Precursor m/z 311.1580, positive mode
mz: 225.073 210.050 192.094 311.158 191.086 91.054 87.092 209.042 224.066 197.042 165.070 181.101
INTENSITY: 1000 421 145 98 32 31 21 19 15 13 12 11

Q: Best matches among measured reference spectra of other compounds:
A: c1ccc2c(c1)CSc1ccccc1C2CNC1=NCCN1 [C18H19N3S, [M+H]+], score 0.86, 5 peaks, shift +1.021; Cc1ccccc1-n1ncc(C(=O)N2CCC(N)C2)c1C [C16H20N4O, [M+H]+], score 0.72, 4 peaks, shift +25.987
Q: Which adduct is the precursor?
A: [M+H]+
Q: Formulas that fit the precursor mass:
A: C14H25F2O3P (-0.7 ppm), C19H22N2S (+1.1 ppm), C11H26N4O2S2 (+3.2 ppm), C10H23ClN6O3 (-4.2 ppm); 14 CHNOPSFCl formulas within 5 ppm
Q: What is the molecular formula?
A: C19H22N2S
Q: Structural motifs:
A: secondary amine; tertiary amine; benzene ring; piperazine
Q: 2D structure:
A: Cc1cccc2c1Sc1ccccc1CC2N1CCNCC1
Q: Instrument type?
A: Orbitrap ID-X
Q: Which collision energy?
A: merged NCE 15/20/60
